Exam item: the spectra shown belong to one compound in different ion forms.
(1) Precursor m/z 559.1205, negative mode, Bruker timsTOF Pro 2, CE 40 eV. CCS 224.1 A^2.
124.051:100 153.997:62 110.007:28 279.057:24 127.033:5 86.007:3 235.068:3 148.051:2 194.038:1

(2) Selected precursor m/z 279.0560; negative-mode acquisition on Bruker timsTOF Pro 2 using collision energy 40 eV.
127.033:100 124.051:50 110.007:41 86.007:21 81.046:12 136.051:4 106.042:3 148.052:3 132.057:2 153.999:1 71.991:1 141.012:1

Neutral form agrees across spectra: 280.0639 from 559.1205 as [2M-H]-, 280.0633 from 279.0560 as [M-H]-.
Question: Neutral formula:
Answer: C11H12N4O3S
Question: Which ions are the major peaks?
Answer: from the [2M-H]- precursor, 153.997 C6H4NO2S-, 127.033 C5H7N2S-, 124.051 C5H6N3O-, 110.007 C5H4NS-, 86.007 C3H4NS-
Question: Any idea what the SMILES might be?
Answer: Cc1cc(C(=O)NCCc2nc(C(=O)O)cs2)n[nH]1
